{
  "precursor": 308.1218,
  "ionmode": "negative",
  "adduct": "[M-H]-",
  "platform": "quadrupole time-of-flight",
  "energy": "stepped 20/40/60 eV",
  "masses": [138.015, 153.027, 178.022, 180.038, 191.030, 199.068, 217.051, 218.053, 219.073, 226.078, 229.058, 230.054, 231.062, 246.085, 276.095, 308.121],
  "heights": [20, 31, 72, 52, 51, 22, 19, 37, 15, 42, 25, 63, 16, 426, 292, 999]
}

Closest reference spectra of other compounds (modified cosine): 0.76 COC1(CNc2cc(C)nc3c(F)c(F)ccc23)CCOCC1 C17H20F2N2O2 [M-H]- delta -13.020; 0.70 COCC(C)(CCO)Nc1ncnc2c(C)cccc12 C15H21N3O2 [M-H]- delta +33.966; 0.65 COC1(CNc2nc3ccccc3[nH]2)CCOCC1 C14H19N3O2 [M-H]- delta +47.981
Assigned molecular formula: C15H17F2N3O2
Candidate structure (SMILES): COC1(CNc2ncnc3cc(F)c(F)cc23)CCOCC1
